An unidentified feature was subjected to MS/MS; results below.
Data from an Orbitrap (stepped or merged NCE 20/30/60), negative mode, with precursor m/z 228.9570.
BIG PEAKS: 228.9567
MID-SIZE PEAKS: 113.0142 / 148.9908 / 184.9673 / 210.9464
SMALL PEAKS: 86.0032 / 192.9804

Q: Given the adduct [M-H]-, what is the neutral mass? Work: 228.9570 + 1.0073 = 229.9643 Da.
Q: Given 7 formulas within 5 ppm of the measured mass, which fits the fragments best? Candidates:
C7H4ClN2O3P -2.3 ppm, 100%
C8H4Cl2N2O2 -3.1 ppm, 100%
C5H7ClO6S -4.0 ppm, 80%
C6H2N2O6S +4.0 ppm, 6%
Equal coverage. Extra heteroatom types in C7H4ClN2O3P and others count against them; C8H4Cl2N2O2 stands (-3.1 ppm, RDBE 7).
Interpretation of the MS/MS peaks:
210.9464 C8HCl2N2O-, loss of water (H2O)
192.9804 C8H2ClN2O2-, loss of hydrogen chloride (ClH)
184.9673 C7H3Cl2N2-, loss of CO2
148.9908 C7H2ClN2-, loss of CHClO2
113.0142 C7HN2-, loss of CH2Cl2O2
Give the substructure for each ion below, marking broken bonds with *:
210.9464 *c1[nH]c2c(Cl)c(Cl)ccc2c1N=O
What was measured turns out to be c12ccc(Cl)c(Cl)c1[nH]c(O)c2N=O, i.e. C8H4Cl2N2O2.
Alternative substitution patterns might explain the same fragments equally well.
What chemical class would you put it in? Organoheterocyclic compounds > Indoles and derivatives > Hydroxyindoles
